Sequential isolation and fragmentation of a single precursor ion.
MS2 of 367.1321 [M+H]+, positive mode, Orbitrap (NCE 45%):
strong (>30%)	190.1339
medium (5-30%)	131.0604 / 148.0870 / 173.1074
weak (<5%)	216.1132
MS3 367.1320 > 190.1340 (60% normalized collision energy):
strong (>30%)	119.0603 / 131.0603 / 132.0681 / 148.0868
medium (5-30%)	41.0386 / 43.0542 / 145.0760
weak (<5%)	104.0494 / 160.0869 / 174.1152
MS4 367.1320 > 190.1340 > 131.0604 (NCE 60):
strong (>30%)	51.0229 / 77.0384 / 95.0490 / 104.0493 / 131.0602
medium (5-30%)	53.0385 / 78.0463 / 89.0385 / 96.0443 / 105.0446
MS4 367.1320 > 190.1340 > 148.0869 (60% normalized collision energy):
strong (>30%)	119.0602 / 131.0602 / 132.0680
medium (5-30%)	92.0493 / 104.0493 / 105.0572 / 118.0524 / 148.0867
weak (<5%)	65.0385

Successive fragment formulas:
C20H20ClN4O+ -(C9H4ClNO)-> C11H16N3+ -(C3H9N)-> C8H7N2+
C20H20ClN4O+ -(C9H4ClNO)-> C11H16N3+ -(C3H6)-> C8H10N3+
Molecular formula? C20H19ClN4O. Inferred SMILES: CCCn1cnc2cc(CNC(=O)c3cc4cc(Cl)ccc4[nH]3)ccc21. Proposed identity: 5-CHLORO-N-[(1-PROPYL-1H-1,3-BENZODIAZOL-5-YL)METHYL]-1H-INDOLE-2-CARBOXAMIDE.
